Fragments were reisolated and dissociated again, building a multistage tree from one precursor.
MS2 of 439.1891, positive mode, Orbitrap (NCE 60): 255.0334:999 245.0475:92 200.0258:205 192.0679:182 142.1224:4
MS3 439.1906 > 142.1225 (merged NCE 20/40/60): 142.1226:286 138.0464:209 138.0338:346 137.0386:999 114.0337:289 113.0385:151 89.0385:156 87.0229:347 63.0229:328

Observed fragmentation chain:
C24H28ClN4O2+ -(C16H12ClN3O)-> C8H16NO+
Q: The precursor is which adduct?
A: [M+H]+
Q: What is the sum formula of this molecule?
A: C24H27ClN4O2
Q: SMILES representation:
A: O=C(c1ccc2ncn(-c3ccc(Cl)cc3)c2c1)N1CCCN(CC2CCCO2)CC1
